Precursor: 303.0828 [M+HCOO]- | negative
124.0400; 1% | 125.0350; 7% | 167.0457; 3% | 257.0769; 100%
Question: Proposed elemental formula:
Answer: C10H14N2O6
Question: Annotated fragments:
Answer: 257.0769 C10H13N2O6-, 125.0350 C5H5N2O2-
Question: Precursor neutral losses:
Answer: CH2O2 (formic acid from the adduct) to 257.0769
Question: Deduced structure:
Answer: Cc1cn(C2OC(CO)C(O)C2O)c(=O)[nH]c1=O
Question: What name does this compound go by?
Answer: 5-Methyluridine
Question: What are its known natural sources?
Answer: Ctenodiscus crispatus
Question: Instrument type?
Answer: Orbitrap ID-X
Question: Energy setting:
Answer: NCE 15%
